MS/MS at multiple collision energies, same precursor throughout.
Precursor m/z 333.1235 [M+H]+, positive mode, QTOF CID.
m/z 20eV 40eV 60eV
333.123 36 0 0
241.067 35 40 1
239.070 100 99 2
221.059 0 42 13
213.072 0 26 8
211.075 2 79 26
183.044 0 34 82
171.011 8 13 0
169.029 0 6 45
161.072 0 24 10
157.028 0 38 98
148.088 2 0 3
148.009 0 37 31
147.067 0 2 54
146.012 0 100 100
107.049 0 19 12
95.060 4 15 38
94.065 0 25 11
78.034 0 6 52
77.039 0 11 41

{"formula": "C15H17ClN6O", "smiles": "Nc1ncnc(N2CCCC(C(=O)Nc3ccccn3)C2)c1Cl"}
